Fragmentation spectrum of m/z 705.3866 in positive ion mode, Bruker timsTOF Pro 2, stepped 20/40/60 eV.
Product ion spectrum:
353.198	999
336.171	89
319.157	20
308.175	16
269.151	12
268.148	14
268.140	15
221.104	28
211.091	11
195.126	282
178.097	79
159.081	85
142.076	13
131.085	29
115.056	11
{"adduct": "[2M+H]+", "neutral_mass": "352.1899", "precursor_ion": "C40H49N8O4+", "fragments": "353.198 C20H25N4O2+; 336.171 C20H22N3O2+; 195.126 C9H15N4O+; 178.097 C9H12N3O+; 159.081 C11H11O+", "formula": "C20H24N4O2", "rdbe": "11", "groups": "amide; benzene ring; piperidine; imidazole", "smiles": "CC1C(C(=O)N2CCC(c3nc(C(N)=O)c[nH]3)CC2)C1c1ccccc1"}
